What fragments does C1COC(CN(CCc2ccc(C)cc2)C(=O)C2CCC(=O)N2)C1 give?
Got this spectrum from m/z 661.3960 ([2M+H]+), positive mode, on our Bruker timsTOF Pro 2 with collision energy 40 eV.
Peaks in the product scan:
'119.0860': 5 = C9H11+, '220.1700': 25 = C14H22NO+, '331.2020': 100 = C19H27N2O3+
Ion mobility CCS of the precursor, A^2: 253.4
